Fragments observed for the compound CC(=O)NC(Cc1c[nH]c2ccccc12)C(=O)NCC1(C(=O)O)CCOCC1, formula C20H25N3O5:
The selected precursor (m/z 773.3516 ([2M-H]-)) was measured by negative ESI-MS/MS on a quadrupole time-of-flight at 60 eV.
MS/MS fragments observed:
+++ (30-100%) at m/z 386.172 [C20H24N3O5-].
++ (5-30%) at m/z 115.051 [C4H7N2O2-] / 158.082 [C7H12NO3-] / 244.109 [C13H14N3O2-].
+ (0-5%) at m/z 257.114 [C11H17N2O5-].
Ion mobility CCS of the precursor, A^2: 261.6
